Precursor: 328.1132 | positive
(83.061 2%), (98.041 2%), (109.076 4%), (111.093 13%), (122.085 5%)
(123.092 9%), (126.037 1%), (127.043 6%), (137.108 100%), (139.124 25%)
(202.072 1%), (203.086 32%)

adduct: [M+H]+
candidate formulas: C14H18FN3O3S (+1.9 ppm), C16H16F3NO3 (-7.0 ppm), C14H21ClF3NS (+7.3 ppm); 57 CHNOPSFCl formulas within 10 ppm
formula: C14H18FN3O3S
fragments: 139.124 C8H15N2+, 123.092 C7H11N2+, 111.093 C6H11N2+, 109.076 C6H9N2+
smiles: CCc1nn(C)c(CC)c1S(=O)(=O)Nc1cc(F)ccc1O
instrument: Bruker timsTOF Pro 2
collision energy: 40 eV
ccs: 170.4
